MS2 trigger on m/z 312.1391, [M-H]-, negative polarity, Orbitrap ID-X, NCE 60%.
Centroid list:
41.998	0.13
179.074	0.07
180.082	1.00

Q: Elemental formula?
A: C22H19NO
Q: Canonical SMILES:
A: O=C(CCc1ccccc1)Nc1ccc2c(c1)Cc1ccccc1-2
